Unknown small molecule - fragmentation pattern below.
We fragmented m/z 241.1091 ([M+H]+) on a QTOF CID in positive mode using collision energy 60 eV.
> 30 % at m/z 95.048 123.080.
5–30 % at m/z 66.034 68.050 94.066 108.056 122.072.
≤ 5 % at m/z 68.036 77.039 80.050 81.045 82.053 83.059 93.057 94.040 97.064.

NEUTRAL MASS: 240.1011
PRECURSOR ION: C13H13N4O+
FRAGMENTS: 122.072 C6H8N3+, 108.056 C5H6N3+, 95.048 C6H7O+
FORMULA: C13H12N4O
RDBE: 10
SMILES: c12nnc(COc3ccc(C#N)cc3)n1CCC2
NAME: 4-({5H,6H,7H-pyrrolo[2,1-c][1,2,4]triazol-3-yl}methoxy)benzonitrile
